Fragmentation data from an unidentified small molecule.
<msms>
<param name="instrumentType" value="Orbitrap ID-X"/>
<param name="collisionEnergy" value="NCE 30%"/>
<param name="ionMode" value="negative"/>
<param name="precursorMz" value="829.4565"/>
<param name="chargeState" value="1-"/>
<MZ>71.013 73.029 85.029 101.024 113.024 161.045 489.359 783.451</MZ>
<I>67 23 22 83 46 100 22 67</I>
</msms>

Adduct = [M+HCOO]-
Neutral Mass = 784.4609
Fragments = 783.451 C41H67O14-, 161.045 C6H9O5-, 113.024 C5H5O3-, 101.024 C4H5O3-, 71.013 C3H3O2-
Neutral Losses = CH2O2 (formic acid from the adduct) to 783.451
Formula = C41H68O14
Class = Steroids and steroid derivatives / Steroidal glycosides
Groups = alcohol; glycoside; steroid-type tetracycle
Smiles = CC(C)(O)C1CCC(C)(C2C(O)CC3(C)C4CC(O)C5C(C)(C)C(OC6OCC(O)C(O)C6OC6OC(CO)C(O)C(O)C6O)CCC56CC46CCC23C)O1
Name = Astragaloside III
Main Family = Fabaceae
